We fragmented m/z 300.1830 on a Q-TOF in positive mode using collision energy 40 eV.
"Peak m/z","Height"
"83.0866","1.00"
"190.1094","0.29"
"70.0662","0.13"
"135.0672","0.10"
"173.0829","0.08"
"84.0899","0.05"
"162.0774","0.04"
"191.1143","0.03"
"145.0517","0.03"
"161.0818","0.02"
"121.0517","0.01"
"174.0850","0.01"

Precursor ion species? [M+H]+
Molecule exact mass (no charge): 299.1746
What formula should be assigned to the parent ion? C16H22N5O+
For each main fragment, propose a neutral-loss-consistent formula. 190.1094 C9H12N5+; 173.0829 C9H9N4+; 162.0774 C7H8N5+; 135.0672 C6H7N4+; 83.0866 C6H11+; 70.0662 C4H8N+
How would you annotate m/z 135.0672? C6H7N4+
Which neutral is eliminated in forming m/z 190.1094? C7H10O
What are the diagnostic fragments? 70.0662 = pyrrolinium (proline/pyrrolidine immonium)
Elemental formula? C16H21N5O
Sum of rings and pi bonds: 9
Functional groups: amide, aniline nitrogen, nitrile, pyrrolidine
What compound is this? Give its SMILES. N#Cc1nccnc1NC1CCN(C(=O)C2CCCCC2)C1
